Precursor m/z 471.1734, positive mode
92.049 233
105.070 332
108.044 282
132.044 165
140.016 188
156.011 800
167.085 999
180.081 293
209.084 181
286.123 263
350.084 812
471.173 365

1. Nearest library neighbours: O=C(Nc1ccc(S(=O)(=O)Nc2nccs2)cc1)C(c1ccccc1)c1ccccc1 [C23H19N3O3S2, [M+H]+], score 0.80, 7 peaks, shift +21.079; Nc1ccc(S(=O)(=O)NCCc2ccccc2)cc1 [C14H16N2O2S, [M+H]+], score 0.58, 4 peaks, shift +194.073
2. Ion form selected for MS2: [M+H]+
3. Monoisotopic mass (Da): 470.1664
4. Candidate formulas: C16H27FN4O11 (+0.2 ppm), C28H26N2O3S (-0.6 ppm), C15H31ClN8O3S2 (+2.6 ppm), C14H23F4N10O2P (-3.8 ppm); 154 CHNOPSFCl formulas within 5 ppm
5. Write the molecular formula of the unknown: C28H26N2O3S
6. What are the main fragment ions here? 350.084 C20H16NO3S+; 286.123 C20H16NO+; 180.081 C13H10N+; 167.085 C13H11+; 156.011 C6H6NO2S+; 140.016 C6H6NOS+; 105.070 C8H9+; 92.049 C6H6N+
7. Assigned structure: O=C(Nc1ccc(S(=O)(=O)NCCc2ccccc2)cc1)C(c1ccccc1)c1ccccc1
8. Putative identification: 2,2-diphenyl-N-(4-{[(2-phenylethyl)amino]sulfonyl}phenyl)acetamide
9. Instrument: Orbitrap ID-X
10. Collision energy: NCE 20/30/60 merged
